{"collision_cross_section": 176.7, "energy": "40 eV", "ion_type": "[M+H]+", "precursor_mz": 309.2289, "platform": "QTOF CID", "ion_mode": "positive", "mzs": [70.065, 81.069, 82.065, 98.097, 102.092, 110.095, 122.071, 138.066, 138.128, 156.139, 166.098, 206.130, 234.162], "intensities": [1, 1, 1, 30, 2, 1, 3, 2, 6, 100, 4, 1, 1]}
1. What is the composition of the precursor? C16H29N4O2+
2. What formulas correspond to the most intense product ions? 156.139 C9H18NO+, 138.128 C9H16N+, 98.097 C6H12N+
3. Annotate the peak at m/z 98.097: C6H12N+
4. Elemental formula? C16H28N4O2
5. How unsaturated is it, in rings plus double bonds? 5
6. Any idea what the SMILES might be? CCOc1nccnc1N(C)CC1CCN(CC(C)O)CC1
7. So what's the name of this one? 1-(4-{[(3-ethoxypyrazin-2-yl)(methyl)amino]methyl}piperidin-1-yl)propan-2-ol
